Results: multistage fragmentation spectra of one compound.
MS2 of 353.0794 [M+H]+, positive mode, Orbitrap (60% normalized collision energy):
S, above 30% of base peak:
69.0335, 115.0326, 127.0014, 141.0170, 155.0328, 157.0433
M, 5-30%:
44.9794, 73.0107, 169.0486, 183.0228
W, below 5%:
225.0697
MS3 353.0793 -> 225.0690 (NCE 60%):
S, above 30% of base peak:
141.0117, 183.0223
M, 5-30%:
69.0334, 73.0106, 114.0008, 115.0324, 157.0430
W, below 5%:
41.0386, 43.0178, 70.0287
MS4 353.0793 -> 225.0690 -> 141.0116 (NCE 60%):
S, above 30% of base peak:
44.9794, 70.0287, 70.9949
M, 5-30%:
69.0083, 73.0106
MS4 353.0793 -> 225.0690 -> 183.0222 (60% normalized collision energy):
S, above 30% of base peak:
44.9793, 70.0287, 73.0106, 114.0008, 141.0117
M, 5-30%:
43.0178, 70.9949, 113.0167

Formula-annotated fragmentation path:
C16H18FN2O2S2+ -(C6H5FS)-> C10H13N2O2S+ -(C5H8O)-> C5H5N2OS+
C16H18FN2O2S2+ -(C6H5FS)-> C10H13N2O2S+ -(C3H6)-> C7H7N2O2S+
Q: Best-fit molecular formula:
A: C16H17FN2O2S2
Q: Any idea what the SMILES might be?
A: c1cc(F)ccc1SCCCC(=O)Nc1nc(C)c(C(C)=O)s1
